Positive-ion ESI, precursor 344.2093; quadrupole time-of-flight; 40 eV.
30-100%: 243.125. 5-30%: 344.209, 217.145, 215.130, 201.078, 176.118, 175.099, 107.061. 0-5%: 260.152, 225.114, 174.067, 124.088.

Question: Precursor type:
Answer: [M+H]+
Question: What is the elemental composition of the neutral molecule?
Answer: C18H25N5O2
Question: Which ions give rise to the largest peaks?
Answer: 243.125 C13H15N4O+; 217.145 C12H17N4+; 215.130 C12H15N4+; 201.078 C10H9N4O+; 175.099 C9H11N4+
Question: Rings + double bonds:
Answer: 9
Question: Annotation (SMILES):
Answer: Cc1cc(C)nc(-n2cc(C(=O)NC3CCCOC3)c(C(C)C)n2)n1
